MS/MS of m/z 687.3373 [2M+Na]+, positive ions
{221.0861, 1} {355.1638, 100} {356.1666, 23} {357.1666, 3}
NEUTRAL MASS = 332.1736
FORMULA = C18H24N2O4
PRECURSOR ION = C36H48N4NaO8+
INSTRUMENT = Bruker timsTOF Pro 2
COLLISION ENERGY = 40 eV
CCS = 241.0
